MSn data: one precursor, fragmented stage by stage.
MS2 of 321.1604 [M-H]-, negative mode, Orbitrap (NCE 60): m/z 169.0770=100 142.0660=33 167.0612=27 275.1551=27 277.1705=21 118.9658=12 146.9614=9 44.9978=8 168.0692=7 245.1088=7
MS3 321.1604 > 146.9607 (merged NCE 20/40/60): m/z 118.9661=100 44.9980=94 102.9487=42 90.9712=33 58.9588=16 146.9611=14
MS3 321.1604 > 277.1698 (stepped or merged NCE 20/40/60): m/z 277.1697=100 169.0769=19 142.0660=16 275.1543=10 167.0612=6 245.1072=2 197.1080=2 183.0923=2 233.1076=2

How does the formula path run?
C20H21N2O2- -(CO2)-> C19H21N2-
Question: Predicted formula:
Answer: C20H22N2O2
Question: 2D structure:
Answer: C12c3c4c5ccccc5n3C(C(=O)O)=CC1(CC)CCCN2CC4
Question: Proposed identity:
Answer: Apovincaminic acid
